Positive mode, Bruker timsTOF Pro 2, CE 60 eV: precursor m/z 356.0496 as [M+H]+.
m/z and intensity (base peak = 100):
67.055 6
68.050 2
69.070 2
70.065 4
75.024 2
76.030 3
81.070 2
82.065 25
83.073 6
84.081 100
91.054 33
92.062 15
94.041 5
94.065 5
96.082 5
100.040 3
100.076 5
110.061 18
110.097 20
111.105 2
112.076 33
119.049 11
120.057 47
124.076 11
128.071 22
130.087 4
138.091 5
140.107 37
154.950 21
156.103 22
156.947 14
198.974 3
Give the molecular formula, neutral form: C15H18BrNO4
Groups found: carboxylic acid; amide; benzene ring; piperidine; aryl bromide
Please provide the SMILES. CC(Oc1ccccc1Br)C(=O)N1CCCC(C(=O)O)C1
